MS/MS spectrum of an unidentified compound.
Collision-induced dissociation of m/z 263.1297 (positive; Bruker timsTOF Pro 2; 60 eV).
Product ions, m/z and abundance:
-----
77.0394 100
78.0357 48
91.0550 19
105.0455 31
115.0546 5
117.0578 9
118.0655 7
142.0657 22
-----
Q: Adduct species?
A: [M+H]+
Q: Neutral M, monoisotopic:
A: 262.1218
Q: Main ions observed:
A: 78.0357 C5H4N+; 77.0394 C6H5+
Q: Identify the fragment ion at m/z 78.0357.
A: C5H4N+
Q: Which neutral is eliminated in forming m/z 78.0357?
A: C11H11N3
Q: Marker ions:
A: 77.0394 = phenyl
Q: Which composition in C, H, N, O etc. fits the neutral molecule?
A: C16H14N4
Q: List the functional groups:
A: aniline nitrogen; benzene ring; pyridine; pyrimidine
Q: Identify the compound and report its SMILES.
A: Cc1cc(Nc2ccccc2)nc(-c2ccccn2)n1
